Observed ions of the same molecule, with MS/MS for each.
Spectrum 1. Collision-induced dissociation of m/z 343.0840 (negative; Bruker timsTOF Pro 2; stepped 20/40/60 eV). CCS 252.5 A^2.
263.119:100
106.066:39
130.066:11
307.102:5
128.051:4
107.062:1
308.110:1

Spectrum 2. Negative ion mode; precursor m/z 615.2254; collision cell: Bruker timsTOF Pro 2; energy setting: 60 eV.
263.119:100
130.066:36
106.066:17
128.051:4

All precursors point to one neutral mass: 308.1146 from 343.0840 as [M+Cl]-; 308.1163 from 615.2254 as [2M-H]-.
{"formula": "C18H16N2O3", "fragments": "from the [M+Cl]- precursor, 263.119 C17H15N2O-; 130.066 C9H8N-; 128.051 C9H6N-; 106.066 C7H8N-", "smiles": "O=C(O)Cc1cccc(NC(=O)Cc2c[nH]c3ccccc23)c1", "name": "2-{3-[2-(1H-indol-3-yl)acetamido]phenyl}acetic acid"}
